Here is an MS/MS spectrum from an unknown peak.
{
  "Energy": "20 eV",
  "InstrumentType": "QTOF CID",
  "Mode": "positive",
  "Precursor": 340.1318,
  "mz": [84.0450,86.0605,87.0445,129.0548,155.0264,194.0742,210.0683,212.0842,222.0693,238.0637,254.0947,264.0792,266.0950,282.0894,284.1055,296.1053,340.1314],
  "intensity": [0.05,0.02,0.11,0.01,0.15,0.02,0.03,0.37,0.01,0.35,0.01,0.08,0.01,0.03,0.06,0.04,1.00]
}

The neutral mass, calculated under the [M+H]+ assumption, is 340.1318 - 1.0073 = 339.1245 Da.
59 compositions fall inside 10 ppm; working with C17H22ClNO4 (+2.3 ppm; RDBE 7).
Explained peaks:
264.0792 C14H15ClNO2+, loss of C3H8O2
238.0637 C12H13ClNO2+, loss of C5H10O2
212.0842 C11H15ClNO+, loss of C6H8O3
155.0264 C8H8ClO+, loss of C9H15NO3
87.0445 C4H7O2+, loss of C13H16ClNO2
Product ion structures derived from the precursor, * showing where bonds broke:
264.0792 *C(*)CC(=O)N1CC(c2ccccc2Cl)OCC1C
238.0637 *C(=O)N1CC(c2ccccc2Cl)OCC1C
212.0842 *N1CC(c2ccccc2Cl)OCC1C
87.0445 *C1OCCCO1
Record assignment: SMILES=CC1COC(c2ccccc2Cl)CN1C(=O)CC1OCCCO1; formula=C17H22ClNO4
